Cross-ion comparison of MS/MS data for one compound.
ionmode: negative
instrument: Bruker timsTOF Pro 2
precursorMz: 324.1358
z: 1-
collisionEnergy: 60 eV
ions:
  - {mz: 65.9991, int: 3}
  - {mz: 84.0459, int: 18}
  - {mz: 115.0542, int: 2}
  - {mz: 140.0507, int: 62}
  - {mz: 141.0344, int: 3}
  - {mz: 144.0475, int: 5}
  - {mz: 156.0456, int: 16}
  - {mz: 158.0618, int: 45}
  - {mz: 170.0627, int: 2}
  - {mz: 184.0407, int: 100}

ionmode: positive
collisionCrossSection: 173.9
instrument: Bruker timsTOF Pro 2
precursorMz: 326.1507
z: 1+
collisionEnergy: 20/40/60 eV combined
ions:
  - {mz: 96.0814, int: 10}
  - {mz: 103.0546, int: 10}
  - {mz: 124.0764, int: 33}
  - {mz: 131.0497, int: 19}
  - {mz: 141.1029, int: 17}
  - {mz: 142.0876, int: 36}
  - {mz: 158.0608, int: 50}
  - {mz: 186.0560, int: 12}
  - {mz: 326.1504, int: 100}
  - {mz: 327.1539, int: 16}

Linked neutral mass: 325.1431 from 324.1358 as [M-H]-, 325.1434 from 326.1507 as [M+H]+
1. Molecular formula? C18H19N3O3
2. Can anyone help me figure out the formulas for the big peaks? from the [M+H]+ precursor, 186.0560 C11H8NO2+; 158.0608 C10H8NO+; 141.1029 C7H13N2O+; 124.0764 C7H10NO+; 96.0814 C6H10N+
3. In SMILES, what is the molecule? C1(=O)CCCN1C1CN(C(=O)Cc2cc3ccccc3c(=O)[nH]2)C1
